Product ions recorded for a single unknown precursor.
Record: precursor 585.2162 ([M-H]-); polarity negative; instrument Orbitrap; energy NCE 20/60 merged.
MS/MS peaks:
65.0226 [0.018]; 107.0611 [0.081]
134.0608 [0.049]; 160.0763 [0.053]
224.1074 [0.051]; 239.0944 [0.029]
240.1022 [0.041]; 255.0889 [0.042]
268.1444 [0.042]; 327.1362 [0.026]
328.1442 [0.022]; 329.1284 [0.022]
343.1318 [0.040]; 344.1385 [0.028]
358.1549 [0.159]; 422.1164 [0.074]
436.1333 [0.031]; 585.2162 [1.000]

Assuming [M-H]-, what neutral mass results? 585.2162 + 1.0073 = 586.2235 Da.
Entry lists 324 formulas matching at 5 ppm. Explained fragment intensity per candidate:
C25H31FN10O4S 0.0 ppm, 98%
C33H35FN4OS2 -0.3 ppm, 98%
C32H34N4O5S -2.6 ppm, 98%
Tied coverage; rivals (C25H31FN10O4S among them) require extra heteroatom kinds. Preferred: C32H34N4O5S, -2.6 ppm, RDBE 18.
Product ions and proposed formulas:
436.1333 C23H22N3O4S-, loss of C9H11NO
422.1164 C22H20N3O4S-, loss of C10H13NO
268.1444 C16H18N3O-, loss of C16H15NO4S
160.0763 C10H10NO-, loss of C22H23N3O4S
134.0608 C8H8NO-, loss of C24H25N3O4S
107.0611 C6H7N2-, loss of C26H26N2O5S
Fragment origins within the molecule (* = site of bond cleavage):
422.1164 *Nc1cccc(NS(=O)(=O)c2cc(-c3cccc(C(=O)N(C)C)c3)ccc2OC)c1
268.1444 *Nc1cccc(NCCNC(=O)c2cccc(C)c2)c1
160.0763 *CCNC(=O)c1cccc(C)c1
134.0608 *NC(=O)c1cccc(C)c1
What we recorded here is Orexin 2 Receptor Agonist, with formula C32H34N4O5S and SMILES COc1ccc(-c2cccc(C(=O)N(C)C)c2)cc1S(=O)(=O)Nc1cccc(NCCNC(=O)c2cccc(C)c2)c1.
